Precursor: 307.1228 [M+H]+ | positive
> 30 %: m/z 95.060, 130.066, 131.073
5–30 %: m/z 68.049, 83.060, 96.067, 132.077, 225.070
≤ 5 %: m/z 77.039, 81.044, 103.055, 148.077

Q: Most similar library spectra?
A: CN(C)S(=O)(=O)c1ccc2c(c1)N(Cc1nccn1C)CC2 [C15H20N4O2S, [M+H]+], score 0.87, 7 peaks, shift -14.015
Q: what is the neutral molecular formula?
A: C14H18N4O2S
Q: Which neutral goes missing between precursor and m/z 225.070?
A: C4H6N2
Q: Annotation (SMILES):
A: CNS(=O)(=O)c1ccc2c(c1)CCN2Cc1cncn1C
Q: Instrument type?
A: Bruker timsTOF Pro 2
Q: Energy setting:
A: 60 eV
Q: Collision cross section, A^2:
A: 181.0
